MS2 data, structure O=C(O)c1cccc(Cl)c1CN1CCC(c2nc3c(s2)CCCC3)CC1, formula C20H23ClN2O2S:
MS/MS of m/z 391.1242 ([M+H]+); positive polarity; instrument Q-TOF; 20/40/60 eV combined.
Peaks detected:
**intense, above 30% of base peak** 169.006 [C8H6ClO2+],206.100 [C12H16NS+],391.124 [C20H24ClN2O2S+]
**moderate, 5-30%** 77.039 [C6H5+],140.053 [C7H10NS+],166.069 [C9H12NS+],178.069 [C10H12NS+],180.022 [C9H7ClNO+],223.127 [C12H19N2S+],250.063 [C13H13ClNO2+],373.113 [C20H22ClN2OS+]
**faint, below 5%** 82.065 [C5H8N+],89.039 [C7H5+],179.076 [C10H13NS+],180.082 [C10H14NS+],389.109
Collision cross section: 186.1
